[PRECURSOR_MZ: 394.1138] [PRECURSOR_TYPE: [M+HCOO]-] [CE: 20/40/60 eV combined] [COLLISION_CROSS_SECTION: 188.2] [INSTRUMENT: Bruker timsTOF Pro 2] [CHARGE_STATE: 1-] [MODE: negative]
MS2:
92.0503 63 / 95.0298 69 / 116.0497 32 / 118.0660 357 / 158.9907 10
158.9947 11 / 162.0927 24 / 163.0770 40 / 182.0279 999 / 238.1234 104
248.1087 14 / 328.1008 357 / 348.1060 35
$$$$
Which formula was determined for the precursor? C19H21FNO5S-
Product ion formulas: 348.1060 C18H19FNO3S-, 328.1008 C18H18NO3S-, 182.0279 C8H8NO2S-, 118.0660 C8H8N-, 116.0497 C8H6N-, 95.0298 C6H4F-
Note: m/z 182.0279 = C8H8NO2S-
What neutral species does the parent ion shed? CH2O2 (formic acid from the adduct) to 348.1060
State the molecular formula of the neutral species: C18H20FNO3S
DBE: 9
Substructure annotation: amide, sulfone, benzene ring, aryl fluoride
Annotation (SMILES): Cc1cccc(CCC(=O)NCCS(=O)(=O)c2ccccc2F)c1
